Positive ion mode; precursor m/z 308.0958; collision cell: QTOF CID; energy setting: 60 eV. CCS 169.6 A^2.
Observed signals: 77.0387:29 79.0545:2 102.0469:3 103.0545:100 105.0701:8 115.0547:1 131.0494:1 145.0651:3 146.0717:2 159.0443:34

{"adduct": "[M+H]+", "formula": "C15H17NO4S", "smiles": "Cc1cccc2cc(C(=O)NC3(C)CCS(=O)(=O)C3)oc12", "name": "7-methyl-N-(3-methyl-1,1-dioxo-1lambda6-thiolan-3-yl)-1-benzofuran-2-carboxamide"}
